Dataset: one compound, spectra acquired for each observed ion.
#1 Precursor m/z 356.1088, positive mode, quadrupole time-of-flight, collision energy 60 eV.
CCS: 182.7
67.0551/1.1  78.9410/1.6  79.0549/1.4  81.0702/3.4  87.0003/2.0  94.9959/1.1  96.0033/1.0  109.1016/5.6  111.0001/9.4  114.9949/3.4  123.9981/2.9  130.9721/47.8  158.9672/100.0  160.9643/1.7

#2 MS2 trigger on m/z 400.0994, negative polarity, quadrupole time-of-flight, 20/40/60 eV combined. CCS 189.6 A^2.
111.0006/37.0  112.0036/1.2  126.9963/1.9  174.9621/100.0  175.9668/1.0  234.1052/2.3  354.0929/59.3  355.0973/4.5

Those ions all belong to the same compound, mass 355.1015 from 356.1088 as [M+H]+, 355.1012 from 400.0994 as [M+HCOO]-.
Neutral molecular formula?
C17H22ClNO3S
Note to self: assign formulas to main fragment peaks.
from the [M+HCOO]- precursor, 354.0929 C17H21ClNO3S-; 174.9621 C6H4ClO2S-; 111.0006 C6H4Cl-
Suggested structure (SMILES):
O=C(CCS(=O)(=O)c1ccc(Cl)cc1)NCCC1=CCCCC1
